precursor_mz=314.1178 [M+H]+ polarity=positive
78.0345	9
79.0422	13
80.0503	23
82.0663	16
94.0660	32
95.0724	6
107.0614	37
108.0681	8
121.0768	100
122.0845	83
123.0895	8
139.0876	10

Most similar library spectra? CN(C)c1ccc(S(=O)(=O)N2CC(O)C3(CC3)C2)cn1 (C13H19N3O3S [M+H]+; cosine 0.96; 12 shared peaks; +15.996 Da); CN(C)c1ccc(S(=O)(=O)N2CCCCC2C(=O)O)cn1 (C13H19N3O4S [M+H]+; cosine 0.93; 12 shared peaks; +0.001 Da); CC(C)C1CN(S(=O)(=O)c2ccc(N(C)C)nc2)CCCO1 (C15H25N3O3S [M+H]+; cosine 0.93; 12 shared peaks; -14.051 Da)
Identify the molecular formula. C13H19N3O4S
MS2 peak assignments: 122.0845 C7H10N2+, 121.0768 C7H9N2+, 107.0614 C6H7N2+, 94.0660 C6H8N+, 82.0663 C5H8N+, 80.0503 C5H6N+, 79.0422 C5H5N+, 78.0345 C5H4N+
What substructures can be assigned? carboxylic acid; sulfonamide; pyridine; pyrrolidine
Annotation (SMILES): CC1CN(S(=O)(=O)c2ccc(N(C)C)nc2)CC1C(=O)O
Instrument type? Bruker timsTOF Pro 2
Energy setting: 60 eV
CCS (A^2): 170.4
